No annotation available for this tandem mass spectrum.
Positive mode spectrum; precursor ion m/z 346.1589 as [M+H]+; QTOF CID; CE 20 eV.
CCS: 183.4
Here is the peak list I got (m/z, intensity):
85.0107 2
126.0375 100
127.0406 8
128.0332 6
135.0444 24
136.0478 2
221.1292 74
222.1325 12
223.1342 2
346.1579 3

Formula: C18H23N3O2S
Smiles: COc1ccccc1C(=O)N1CCN(Cc2sc(C)nc2C)CC1
